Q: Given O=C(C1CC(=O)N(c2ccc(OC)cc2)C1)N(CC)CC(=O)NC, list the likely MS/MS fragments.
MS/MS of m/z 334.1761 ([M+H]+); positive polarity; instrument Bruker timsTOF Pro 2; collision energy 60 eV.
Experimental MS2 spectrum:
```text
77.0392,8
78.0478,5
93.0577,13
94.0421,6
106.0290,4
107.0501,6
108.0571,26
109.0651,6
120.0446,11
121.0520,38
130.0647,5
133.0524,13
134.0240,16
134.0608,14
136.0761,100
146.0604,5
147.0685,9
148.0750,5
149.0480,32
190.0872,4
```
Ion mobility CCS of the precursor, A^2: 178.4
